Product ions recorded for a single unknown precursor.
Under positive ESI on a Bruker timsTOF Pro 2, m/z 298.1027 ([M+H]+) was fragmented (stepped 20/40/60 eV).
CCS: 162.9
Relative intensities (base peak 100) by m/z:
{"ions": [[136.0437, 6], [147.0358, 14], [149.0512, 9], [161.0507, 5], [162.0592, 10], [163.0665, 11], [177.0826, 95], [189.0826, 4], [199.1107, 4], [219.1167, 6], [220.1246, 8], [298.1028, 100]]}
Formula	C13H16FN3O2S
Smiles	C1CCN(S(C)(=O)=O)CCN1c1ccc(C#N)cc1F
